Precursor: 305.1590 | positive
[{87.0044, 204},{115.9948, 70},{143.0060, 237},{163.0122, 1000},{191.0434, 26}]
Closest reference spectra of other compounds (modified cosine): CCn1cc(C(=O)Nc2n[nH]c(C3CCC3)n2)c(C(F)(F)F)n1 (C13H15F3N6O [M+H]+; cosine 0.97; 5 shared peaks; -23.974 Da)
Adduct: [M+H]+
Best-fit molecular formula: C13H19F3N4O
Any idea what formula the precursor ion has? C13H20F3N4O+
To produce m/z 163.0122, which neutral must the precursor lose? C8H18N2
Unsaturation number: 5
Which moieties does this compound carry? amide; secondary amine; piperazine; pyrazole; trifluoromethyl
Q: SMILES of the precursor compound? n1cc(C(=O)N2CC(C)NC(C)C2)c(C(F)(F)F)n1CC
MS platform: Bruker timsTOF Pro 2
Collision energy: 60 eV
Collision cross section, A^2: 169.9
